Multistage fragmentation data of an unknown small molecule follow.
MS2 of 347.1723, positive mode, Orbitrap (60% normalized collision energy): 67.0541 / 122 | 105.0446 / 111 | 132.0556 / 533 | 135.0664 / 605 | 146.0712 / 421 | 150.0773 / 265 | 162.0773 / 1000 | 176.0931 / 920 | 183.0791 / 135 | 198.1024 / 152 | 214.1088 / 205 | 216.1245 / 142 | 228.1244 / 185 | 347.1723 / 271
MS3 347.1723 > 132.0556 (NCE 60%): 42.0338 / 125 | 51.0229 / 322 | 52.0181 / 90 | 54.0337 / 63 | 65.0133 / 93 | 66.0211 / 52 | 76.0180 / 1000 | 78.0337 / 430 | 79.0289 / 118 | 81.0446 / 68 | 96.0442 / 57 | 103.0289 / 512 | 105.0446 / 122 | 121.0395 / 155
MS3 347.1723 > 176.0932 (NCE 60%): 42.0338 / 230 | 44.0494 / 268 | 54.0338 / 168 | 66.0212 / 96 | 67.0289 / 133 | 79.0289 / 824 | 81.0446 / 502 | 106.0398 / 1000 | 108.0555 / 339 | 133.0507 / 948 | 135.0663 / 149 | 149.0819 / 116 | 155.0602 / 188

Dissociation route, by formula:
C18H19N8+ -(C11H13N5)-> C7H6N3+
C18H19N8+ -(C10H9N3)-> C8H10N5+
adduct: [M+H]+
formula: C18H18N8
smiles: C12CN(c3ncccc3C#N)CC1CN(c1ncnc3c1ncn3C)C2
